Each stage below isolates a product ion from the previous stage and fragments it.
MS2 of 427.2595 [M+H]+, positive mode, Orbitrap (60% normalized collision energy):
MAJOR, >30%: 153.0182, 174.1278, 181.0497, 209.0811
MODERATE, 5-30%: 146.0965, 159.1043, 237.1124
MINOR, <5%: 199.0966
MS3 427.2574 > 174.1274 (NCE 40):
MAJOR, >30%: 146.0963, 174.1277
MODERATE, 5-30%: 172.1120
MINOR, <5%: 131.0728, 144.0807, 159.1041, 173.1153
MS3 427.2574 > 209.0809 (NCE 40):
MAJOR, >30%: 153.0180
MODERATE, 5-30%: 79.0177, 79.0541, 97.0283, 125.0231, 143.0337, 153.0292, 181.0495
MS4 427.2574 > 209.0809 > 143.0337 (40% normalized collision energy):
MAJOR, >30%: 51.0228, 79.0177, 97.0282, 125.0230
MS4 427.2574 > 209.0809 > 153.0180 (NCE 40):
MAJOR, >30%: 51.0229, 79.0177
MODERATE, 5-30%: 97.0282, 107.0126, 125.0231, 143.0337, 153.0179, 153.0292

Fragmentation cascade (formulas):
C25H35N2O4+ -(C13H19NO4)-> C12H16N+
C25H35N2O4+ -(C14H22N2)-> C11H13O4+ -(C4H8)-> C7H5O4+
formula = C25H34N2O4
smiles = C1CCc2cc(CCNC(=O)c3cc(OCC)c(OCC)c(OCC)c3)ccc2N1C
